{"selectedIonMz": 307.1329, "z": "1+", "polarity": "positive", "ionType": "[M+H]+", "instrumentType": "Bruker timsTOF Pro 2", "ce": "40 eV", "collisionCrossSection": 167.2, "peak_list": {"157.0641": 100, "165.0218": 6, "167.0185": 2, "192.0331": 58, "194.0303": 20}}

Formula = C15H19ClN4O
Fragments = 192.0331 C9H7ClN3+
Smiles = CC1COCCN(Cc2ccc(Cl)cc2-n2cncn2)C1
Name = 4-{[4-chloro-2-(1H-1,2,4-triazol-1-yl)phenyl]methyl}-6-methyl-1,4-oxazepane
